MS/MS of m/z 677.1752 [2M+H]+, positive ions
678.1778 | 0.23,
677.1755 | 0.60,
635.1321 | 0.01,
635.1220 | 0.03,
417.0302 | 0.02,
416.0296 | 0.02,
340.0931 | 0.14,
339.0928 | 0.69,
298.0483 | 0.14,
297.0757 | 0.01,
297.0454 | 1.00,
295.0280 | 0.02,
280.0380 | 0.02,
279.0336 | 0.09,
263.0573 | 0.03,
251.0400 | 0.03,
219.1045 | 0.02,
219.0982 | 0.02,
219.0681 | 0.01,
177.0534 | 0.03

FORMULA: C17H14N4O2S
FRAGMENTS: 279.0336 C14H7N4OS+
RDBE: 13
SMILES: CC(C)n1ncc2c(C(=O)O)cc(C=Cc3cc(C#N)cs3)nc21
INSTRUMENT: Bruker timsTOF Pro 2
COLLISION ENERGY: 20/40/60 eV combined
CCS: 260.8
